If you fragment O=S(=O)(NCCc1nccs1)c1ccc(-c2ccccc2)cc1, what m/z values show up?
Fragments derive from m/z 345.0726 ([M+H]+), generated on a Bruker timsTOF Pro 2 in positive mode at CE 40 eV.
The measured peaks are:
**s over 30%** 153.070 [C12H9+]
**m 5 to 30%** 152.063 [C12H8+], 112.022 [C5H6NS+], 181.076, 100.022 [C4H6NS+], 126.025 [C5H6N2S+], 169.066, 201.037 [C12H9OS+]
**w up to 5%** 99.014 [C4H5NS+], 217.032 [C12H9O2S+], 125.017 [C5H5N2S+], 151.055 [C12H7+]
CCS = 183.4
